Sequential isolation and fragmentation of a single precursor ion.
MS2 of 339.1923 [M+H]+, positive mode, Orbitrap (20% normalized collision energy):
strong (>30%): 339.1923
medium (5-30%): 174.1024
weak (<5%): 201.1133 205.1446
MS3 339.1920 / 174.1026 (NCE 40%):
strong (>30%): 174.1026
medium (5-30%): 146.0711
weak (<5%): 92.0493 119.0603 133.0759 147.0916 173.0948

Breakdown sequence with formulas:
C18H23N6O+, minus C8H11N3O gives C10H12N3+
What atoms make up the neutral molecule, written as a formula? C18H22N6O. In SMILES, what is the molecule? CN(C(=O)c1cc(C2CC2)[nH]n1)C1CN(c2cc3c(nn2)CCC3)C1. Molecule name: N-(1-{5H,6H,7H-cyclopenta[c]pyridazin-3-yl}azetidin-3-yl)-3-cyclopropyl-N-methyl-1H-pyrazole-5-carboxamide.
